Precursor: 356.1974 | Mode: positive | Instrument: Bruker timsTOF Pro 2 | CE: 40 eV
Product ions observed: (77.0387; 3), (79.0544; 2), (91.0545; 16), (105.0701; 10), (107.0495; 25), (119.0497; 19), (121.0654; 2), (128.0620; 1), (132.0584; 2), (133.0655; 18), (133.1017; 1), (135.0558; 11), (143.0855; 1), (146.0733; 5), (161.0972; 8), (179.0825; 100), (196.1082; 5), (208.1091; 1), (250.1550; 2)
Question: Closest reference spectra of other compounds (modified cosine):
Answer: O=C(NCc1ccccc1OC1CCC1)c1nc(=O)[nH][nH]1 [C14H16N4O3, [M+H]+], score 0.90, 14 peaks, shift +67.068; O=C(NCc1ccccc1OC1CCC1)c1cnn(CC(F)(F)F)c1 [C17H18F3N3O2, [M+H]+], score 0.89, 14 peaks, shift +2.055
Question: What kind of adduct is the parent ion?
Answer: [M+H]+
Question: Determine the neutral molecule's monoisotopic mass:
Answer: 355.1896
Question: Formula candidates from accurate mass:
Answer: C20H25N3O3 (+1.5 ppm), C10H23F6N7 (-5.0 ppm), C15H34ClN3S2 (+5.2 ppm), C15H31F2N3S2 (-7.4 ppm), C17H29N3O3S (-8.0 ppm); 45 CHNOPSFCl formulas within 10 ppm
Question: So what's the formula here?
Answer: C20H25N3O3
Question: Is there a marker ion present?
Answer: 91.0545 = benzyl/tropylium; 77.0387 = phenyl
Question: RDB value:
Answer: 10
Question: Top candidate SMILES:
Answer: CC1Cc2c(C(=O)NCc3ccccc3OCC3CC3)n[nH]c2C(C)O1
